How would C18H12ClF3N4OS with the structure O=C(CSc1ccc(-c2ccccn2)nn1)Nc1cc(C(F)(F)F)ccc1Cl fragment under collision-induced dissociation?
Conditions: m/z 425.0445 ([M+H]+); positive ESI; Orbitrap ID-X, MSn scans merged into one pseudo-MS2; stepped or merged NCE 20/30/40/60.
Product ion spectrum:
ion at 77.0385, 36; ion at 78.0337, 59; ion at 89.0385, 21; ion at 96.0443, 39;
ion at 98.0059, 31; ion at 103.0542, 38; ion at 104.0494, 61; ion at 117.0573, 233;
ion at 130.0651, 394; ion at 131.0604, 55; ion at 141.0573, 93; ion at 147.0263, 29;
ion at 158.0713, 35; ion at 173.0295, 102; ion at 174.0246, 29; ion at 174.0374, 43;
ion at 175.0326, 146; ion at 202.0434, 611; ion at 230.0384, 1000; ion at 425.0444, 63
